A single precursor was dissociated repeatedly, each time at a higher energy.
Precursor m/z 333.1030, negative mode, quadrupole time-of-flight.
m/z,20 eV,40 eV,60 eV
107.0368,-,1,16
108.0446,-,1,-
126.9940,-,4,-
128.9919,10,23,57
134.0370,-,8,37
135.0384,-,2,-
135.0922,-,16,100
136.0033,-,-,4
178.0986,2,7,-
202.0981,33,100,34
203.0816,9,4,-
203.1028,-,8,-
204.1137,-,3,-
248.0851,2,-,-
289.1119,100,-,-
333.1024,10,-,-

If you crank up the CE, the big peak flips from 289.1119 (C14H17N4OS-) to 135.0922 (C8H11N2-).
- What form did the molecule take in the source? [M-H]-
- Fragment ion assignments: 289.1119 C14H17N4OS-, 135.0922 C8H11N2-, 134.0370 C6H4N3O-
- Top-ranked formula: C15H18N4O3S
- Give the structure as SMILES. n1c(C(=O)O)csc1CCNC(=O)c1ccn(C2CCCC2)n1
